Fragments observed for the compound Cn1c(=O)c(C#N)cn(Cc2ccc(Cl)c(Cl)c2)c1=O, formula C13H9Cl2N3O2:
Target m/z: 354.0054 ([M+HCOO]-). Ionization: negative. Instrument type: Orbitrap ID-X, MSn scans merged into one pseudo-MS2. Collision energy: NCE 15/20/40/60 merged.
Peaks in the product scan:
mz = [44.9977, 52.0191, 109.0406, 171.9727, 199.9675, 250.9782, 252.9938, 307.9998, 310.0153]
h = [0.84, 0.72, 1.00, 0.02, 0.07, 0.14, 0.26, 0.10, 0.58]
ion = ["", "", "C5H5N2O-", "", "", "C11H5Cl2N2O-", "C11H7Cl2N2O-", "C13H8Cl2N3O2-", "C13H10Cl2N3O2-"]
